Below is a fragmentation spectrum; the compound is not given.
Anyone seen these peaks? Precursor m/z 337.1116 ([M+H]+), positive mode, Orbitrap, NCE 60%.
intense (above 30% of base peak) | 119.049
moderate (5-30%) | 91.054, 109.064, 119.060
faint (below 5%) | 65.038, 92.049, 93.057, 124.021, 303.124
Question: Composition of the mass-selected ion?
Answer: C18H17N4OS+
Question: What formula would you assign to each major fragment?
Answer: 124.021 C6H6NS+; 119.049 C8H7O+; 91.054 C7H7+
Question: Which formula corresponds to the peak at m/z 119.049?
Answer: C8H7O+
Question: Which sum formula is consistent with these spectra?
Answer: C18H16N4OS
Question: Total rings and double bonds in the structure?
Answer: 13
Question: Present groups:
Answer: amide, thioether, benzene ring, pyridine
Question: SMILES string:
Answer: Cc1ccc(C(=O)Nc2ccc(SCc3cccnc3)nn2)cc1
